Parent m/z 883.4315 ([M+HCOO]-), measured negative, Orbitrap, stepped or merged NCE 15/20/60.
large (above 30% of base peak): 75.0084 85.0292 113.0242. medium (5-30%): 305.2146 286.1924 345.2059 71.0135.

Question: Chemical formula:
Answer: C43H66O16
Question: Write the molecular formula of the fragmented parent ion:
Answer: C44H67O18-
Question: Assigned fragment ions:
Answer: 113.0242 C5H5O3-, 85.0292 C4H5O2-, 75.0084 C2H3O3-
Question: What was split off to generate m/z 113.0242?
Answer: C39H62O15
Question: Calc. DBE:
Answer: 11
Question: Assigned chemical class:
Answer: Prenol lipids / Terpene glycosides
Question: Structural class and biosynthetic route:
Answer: Terpenoids; Triterpenoids
Question: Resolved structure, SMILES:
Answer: COC(=O)C1(C)CCC2(C(=O)OC3OC(CO)C(O)C(O)C3O)CCC3(C)C(=CCC4C5(C)CCC(OC6OC(C(=O)O)C(O)C(O)C6O)C(C)(C)C5CCC43C)C2C1
Question: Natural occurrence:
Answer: Talinum fruticosum, Chenopodium quinoa
